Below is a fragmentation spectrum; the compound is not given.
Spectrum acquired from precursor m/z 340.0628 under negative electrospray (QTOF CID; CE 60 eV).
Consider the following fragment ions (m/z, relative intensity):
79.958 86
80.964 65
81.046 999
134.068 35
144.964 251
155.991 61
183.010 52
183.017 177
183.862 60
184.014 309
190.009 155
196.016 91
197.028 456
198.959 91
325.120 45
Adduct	[M-H]-
Formula	C15H17Cl2N3O2
Smiles	COCCC(NC(=O)c1ccnn1C)c1ccc(Cl)c(Cl)c1
